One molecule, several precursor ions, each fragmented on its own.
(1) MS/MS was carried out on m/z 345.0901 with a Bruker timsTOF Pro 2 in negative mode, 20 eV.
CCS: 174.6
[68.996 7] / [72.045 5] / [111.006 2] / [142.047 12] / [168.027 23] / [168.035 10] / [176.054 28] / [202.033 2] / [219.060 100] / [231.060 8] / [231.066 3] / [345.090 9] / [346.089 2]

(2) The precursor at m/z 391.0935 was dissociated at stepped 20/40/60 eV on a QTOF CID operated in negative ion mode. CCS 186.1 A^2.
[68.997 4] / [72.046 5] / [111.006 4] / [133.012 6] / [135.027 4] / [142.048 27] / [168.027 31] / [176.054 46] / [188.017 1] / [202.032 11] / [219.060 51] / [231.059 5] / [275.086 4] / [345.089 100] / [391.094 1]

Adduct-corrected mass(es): 346.0974 from 345.0901 as [M-H]-; 346.0953 from 391.0935 as [M+HCOO]-.
1. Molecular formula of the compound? C15H17F3N2O2S
2. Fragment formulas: from the [M-H]- precursor, 231.060 C12H11N2OS-, 219.060 C11H11N2OS-, 176.054 C10H10NS-, 72.045 C3H6NO-, 68.996 CF3-
3. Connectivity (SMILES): CC(NC(=O)NCCC(O)C(F)(F)F)c1csc2ccccc12
